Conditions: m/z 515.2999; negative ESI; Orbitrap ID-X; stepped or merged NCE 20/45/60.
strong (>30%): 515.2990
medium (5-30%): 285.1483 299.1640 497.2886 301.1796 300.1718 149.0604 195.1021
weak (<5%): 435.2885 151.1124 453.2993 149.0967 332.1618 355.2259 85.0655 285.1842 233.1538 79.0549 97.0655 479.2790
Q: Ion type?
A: [M-H]-
Q: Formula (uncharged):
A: C30H44O7
Q: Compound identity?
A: Ganoderic acid A
Q: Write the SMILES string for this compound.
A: C1(C(C)CC(=O)CC(C)C(=O)O)CC(O)C2(C)C3=C(C(=O)CC12C)C1(C)CCC(=O)C(C)(C)C1CC3O
Q: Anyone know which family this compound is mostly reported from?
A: Ganodermataceae
